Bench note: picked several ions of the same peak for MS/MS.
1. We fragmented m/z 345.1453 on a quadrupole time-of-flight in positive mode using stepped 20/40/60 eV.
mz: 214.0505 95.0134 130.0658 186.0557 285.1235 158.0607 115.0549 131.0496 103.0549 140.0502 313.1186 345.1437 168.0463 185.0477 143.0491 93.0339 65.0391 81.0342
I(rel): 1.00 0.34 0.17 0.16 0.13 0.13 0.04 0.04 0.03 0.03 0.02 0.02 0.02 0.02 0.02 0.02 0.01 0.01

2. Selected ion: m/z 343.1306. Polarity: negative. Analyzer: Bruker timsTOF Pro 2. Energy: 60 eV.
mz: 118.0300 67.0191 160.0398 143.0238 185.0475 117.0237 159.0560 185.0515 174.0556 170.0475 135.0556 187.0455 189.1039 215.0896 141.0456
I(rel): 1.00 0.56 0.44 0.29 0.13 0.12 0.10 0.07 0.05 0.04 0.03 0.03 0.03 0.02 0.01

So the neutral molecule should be 344.1380 from 345.1453 as [M+H]+, 344.1379 from 343.1306 as [M-H]-.
- Suggest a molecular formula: C18H20N2O5
- Assigned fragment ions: from the [M+H]+ precursor, 285.1235 C16H17N2O3+, 214.0505 C12H8NO3+, 186.0557 C11H8NO2+, 158.0607 C10H8NO+, 95.0134 C5H3O2+
- SMILES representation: c1(C(=O)Nc2cccc(C(=O)NC(C)(CC)C(=O)OC)c2)ccco1
